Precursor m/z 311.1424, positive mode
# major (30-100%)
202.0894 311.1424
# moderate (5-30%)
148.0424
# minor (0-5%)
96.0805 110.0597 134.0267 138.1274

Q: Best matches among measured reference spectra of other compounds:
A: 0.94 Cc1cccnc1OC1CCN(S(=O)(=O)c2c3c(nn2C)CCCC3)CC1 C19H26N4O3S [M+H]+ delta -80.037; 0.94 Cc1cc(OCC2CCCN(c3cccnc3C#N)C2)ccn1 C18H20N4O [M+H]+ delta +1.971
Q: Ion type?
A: [M+H]+
Q: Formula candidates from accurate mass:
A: C15H22N2O3S (0.0 ppm), C14H24ClFO4 (+1.3 ppm), C15H20ClFN4 (-3.0 ppm), C12H23FN2O4S (-3.7 ppm); 16 CHNOPSFCl formulas within 5 ppm
Q: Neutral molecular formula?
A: C15H22N2O3S
Q: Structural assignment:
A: Cc1cccc(OCC2CCCN(S(=O)(=O)C3CC3)C2)n1
Q: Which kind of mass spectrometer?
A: Orbitrap ID-X
Q: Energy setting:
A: NCE 20
